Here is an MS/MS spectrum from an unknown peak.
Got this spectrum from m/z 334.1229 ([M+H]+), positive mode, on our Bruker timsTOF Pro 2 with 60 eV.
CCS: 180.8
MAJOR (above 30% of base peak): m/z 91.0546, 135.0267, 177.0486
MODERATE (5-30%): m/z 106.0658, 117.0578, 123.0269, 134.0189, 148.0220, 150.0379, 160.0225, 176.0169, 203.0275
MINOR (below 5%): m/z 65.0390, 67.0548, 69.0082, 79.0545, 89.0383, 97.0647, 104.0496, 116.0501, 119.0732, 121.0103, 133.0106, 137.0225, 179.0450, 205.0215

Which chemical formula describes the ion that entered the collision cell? C16H20N3O3S+
Q: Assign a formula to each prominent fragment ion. 203.0275 C10H7N2OS+, 177.0486 C9H9N2S+, 160.0225 C9H6NS+, 106.0658 C7H8N+, 104.0496 C7H6N+
Which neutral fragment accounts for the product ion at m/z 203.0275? C6H13NO2
Which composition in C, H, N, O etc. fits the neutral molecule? C16H19N3O3S
What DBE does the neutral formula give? 9
Groups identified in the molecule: alcohol, urea, benzene ring, thiazole
Q: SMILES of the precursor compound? O=C(NCC1(O)CCOCC1)Nc1ncc(-c2ccccc2)s1
